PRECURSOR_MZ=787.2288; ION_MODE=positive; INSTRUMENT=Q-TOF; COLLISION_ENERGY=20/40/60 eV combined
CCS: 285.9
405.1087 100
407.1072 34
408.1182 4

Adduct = [2M+Na]+
Formula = C20H19ClN4O2
Fragments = 405.1087 C20H19ClN4NaO2+
